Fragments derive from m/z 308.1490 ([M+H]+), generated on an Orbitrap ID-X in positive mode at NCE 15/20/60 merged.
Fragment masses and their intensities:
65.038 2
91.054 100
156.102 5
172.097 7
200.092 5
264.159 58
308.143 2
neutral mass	307.1420
precursor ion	C16H22NO5+
diagnostic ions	91.054 = benzyl/tropylium
formula	C16H21NO5
rdbe	7
groups	ester; alcohol; methoxy; carbamate; benzene ring; piperidine
smiles	COC(=O)C1CCC(CO)N(C(=O)OCc2ccccc2)C1
